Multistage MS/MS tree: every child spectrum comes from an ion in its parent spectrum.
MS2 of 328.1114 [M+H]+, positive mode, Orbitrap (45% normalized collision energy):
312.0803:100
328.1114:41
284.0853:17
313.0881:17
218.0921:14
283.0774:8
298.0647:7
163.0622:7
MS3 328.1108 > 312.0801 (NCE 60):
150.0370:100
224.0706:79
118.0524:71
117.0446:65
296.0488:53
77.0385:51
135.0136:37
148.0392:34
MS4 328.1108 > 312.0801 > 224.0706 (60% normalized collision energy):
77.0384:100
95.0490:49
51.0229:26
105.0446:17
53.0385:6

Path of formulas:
C17H18N3O2S+ -(CH4)-> C16H14N3O2S+
Formula: C17H17N3O2S
Smiles: COc1ccc(-c2nnc(SC)n2-c2ccccc2)cc1OC
